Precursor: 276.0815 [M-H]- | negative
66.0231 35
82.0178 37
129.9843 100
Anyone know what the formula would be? C13H15N3O2S. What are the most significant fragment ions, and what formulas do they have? 129.9843 C3H2N2O2S-, 66.0231 C3H2N2-. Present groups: aniline nitrogen, sulfonamide, benzene ring, pyrazole. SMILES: CC1Cc2ccccc2N(S(=O)(=O)c2cn[nH]c2)C1. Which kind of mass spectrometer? Bruker timsTOF Pro 2. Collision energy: 40 eV. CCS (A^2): 158.8.
